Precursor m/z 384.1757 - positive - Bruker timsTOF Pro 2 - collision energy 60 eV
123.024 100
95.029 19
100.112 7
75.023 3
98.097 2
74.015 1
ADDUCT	[M+H]+
CANDIDATE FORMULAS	C18H26FN3O3S (+1.4 ppm), C21H25N3O2S (+4.4 ppm), C10H22F5N7O3 (-5.2 ppm), C18H29ClF3NS (+6.0 ppm); 79 CHNOPSFCl formulas within 10 ppm
FORMULA	C18H26FN3O3S
SMILES	c1(F)ccccc1C(=O)N1CCC(NS(=O)(=O)N2CCCCC2C)CC1
NAME	N-[1-(2-fluorobenzoyl)piperidin-4-yl]-2-methylpiperidine-1-sulfonamide
